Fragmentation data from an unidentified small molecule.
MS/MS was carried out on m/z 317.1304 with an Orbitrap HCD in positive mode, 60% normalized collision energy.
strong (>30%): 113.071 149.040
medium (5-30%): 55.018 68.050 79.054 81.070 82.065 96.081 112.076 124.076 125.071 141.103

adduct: [M+H]+
formula: C17H17FN2O3
smiles: O=C1CC2(CCN(C(=O)Cc3coc4cc(F)ccc34)C2)CN1
